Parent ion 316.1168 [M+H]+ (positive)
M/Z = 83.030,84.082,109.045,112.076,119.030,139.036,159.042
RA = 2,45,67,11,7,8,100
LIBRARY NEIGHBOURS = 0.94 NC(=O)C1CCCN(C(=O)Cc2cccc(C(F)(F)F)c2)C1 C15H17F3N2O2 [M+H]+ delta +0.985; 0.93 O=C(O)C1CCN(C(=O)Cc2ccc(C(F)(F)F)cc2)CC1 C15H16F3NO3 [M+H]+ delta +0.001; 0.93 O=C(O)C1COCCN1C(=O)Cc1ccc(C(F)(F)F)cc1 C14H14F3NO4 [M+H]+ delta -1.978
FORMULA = C15H16F3NO3
PRECURSOR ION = C15H17F3NO3+
DIAGNOSTIC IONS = 84.082 = tetrahydropyridinium (piperidine type)
SMILES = c1cc(CC(=O)N2CCCC(C(=O)O)C2)ccc1C(F)(F)F
INSTRUMENT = Bruker timsTOF Pro 2
COLLISION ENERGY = 60 eV
CCS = 169.1
